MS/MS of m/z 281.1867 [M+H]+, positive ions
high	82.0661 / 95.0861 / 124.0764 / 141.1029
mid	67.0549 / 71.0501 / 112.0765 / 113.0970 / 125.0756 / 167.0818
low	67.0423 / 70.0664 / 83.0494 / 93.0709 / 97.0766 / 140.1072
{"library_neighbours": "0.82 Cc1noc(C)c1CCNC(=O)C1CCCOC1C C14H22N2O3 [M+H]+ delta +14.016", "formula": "C15H24N2O3", "groups": "amide", "smiles": "CCC1OCCCC1C(=O)NCCc1c(C)noc1C", "instrument": "Bruker timsTOF Pro 2", "collision_energy": "40 eV", "ccs": "164.1"}
